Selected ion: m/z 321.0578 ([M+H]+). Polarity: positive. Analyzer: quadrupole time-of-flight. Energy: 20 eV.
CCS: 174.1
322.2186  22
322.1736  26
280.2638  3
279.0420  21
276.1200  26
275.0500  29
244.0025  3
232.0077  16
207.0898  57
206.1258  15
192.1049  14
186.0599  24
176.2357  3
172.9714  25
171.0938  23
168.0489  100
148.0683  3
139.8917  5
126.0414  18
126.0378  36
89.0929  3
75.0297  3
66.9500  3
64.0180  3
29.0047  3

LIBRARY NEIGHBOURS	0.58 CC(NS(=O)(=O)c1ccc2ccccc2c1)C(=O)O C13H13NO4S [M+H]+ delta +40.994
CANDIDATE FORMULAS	C9H10F2N6O3S (+0.6 ppm), C11H16N2O5S2 (+1.4 ppm), C11H17ClN4OS2 (-8.5 ppm); 93 CHNOPSFCl formulas within 10 ppm
FORMULA	C11H16N2O5S2
SMILES	CC(=O)NCCc1ccc(S(=O)(=O)NC(C)C(=O)O)s1
